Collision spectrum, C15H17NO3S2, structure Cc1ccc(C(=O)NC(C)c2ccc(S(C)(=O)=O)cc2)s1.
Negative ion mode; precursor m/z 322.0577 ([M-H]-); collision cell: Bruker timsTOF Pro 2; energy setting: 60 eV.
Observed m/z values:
small peaks, ≤ 5 %	244.040 103.042
mid-size peaks, 5–30 %	118.031
big peaks, > 30 %	155.017 139.994 97.012 78.986
Collision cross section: 181.6
